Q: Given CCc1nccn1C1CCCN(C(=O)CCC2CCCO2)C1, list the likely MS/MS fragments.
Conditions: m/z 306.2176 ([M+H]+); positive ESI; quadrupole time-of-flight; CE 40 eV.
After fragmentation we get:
above 30% of base peak at m/z 84.0809 [C5H10N+]; 127.0758 [C7H11O2+].
5-30% at m/z 85.0285 [C4H5O2+]; 81.0699 [C6H9+]; 109.0651 [C7H9O+].
below 5% at m/z 79.0544 [C6H7+]; 97.0764 [C5H9N2+]; 210.1490 [C12H20NO2+]; 81.0336 [C5H5O+].
CCS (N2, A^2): 173.5
